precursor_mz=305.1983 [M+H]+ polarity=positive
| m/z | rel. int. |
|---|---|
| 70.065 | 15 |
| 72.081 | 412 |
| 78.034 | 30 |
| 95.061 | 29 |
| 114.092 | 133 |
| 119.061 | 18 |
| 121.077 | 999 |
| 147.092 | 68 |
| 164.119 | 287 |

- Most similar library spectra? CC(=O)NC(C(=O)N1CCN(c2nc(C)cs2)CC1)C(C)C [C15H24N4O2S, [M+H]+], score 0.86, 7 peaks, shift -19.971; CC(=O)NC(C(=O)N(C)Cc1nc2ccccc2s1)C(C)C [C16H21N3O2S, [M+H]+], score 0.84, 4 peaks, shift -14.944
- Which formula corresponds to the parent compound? C16H24N4O2
- Key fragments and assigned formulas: 164.119 C9H14N3+; 121.077 C7H9N2+; 72.081 C4H10N+
- In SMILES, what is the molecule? CC(=O)NC(C(=O)N1CCN(c2ccccn2)CC1)C(C)C
- MS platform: Bruker timsTOF Pro 2
- CE: 40 eV
- Collision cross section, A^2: 167.3
